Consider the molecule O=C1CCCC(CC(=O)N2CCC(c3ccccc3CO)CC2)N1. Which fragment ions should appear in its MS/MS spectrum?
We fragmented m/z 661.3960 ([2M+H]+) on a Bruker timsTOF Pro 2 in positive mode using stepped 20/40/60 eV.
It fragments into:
small [0-5%]	169.0851 174.0703 192.1389
medium [5-30%]	98.0600 216.1408
large [30-100%]	174.1285 313.1913 331.2017
